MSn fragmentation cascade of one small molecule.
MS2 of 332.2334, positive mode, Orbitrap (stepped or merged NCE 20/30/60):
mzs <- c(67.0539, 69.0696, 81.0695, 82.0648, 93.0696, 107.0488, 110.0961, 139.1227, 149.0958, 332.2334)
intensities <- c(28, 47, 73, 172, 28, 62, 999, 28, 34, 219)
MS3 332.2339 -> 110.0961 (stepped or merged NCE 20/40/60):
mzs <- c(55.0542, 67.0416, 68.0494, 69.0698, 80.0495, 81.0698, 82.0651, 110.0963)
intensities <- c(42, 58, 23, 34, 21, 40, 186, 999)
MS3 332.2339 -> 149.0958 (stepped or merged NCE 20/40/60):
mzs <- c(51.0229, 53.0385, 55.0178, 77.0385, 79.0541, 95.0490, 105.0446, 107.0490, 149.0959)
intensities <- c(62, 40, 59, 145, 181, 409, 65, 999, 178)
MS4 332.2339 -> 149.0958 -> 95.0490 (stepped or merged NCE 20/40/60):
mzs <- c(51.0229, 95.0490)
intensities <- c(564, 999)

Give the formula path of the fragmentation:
C19H30N3O2+ -(C12H18N2O2)-> C7H12N+
C19H30N3O2+ -(C9H17N3O)-> C10H13O+ -(C4H6)-> C6H7O+
Q: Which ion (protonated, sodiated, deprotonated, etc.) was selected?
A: [M+H]+
Q: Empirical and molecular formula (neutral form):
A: C19H29N3O2
Q: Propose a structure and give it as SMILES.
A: CC(C)Oc1cccc(CNC(=O)CNC2CCNC23CCC3)c1
